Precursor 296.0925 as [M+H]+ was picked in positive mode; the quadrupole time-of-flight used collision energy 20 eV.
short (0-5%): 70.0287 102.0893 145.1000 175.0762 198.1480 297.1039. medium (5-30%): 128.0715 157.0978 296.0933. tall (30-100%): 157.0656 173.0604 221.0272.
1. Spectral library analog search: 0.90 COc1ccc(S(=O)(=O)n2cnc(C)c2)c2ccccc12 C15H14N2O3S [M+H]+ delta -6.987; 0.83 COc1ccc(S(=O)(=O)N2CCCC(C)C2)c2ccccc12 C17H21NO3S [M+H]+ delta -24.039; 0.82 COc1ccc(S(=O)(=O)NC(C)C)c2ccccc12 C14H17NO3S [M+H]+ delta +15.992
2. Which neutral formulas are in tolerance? C12H22ClNOS2 (+7.1 ppm), C7H15Cl2N9 (+8.4 ppm), C14H17NO4S (-8.8 ppm); 41 CHNOPSFCl formulas within 10 ppm
3. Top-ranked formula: C14H17NO4S
4. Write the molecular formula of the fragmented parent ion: C14H18NO4S+
5. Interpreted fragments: 221.0272 C11H9O3S+; 157.0656 C11H9O+
6. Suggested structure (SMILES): COc1ccc(S(=O)(=O)NC(C)CO)c2ccccc12
7. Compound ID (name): N-[(2S)-1-hydroxypropan-2-yl]-4-methoxynaphthalene-1-sulfonamide
